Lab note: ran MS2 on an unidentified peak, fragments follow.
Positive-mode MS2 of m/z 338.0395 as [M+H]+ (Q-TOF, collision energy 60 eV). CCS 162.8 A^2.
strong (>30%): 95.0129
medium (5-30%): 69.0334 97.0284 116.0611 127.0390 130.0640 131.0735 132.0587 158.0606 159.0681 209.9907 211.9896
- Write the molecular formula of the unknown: C15H16BrNO3
- Best-matching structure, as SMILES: COC(=O)C1(C(=O)N2CCc3cccc(Br)c3C2)CC1
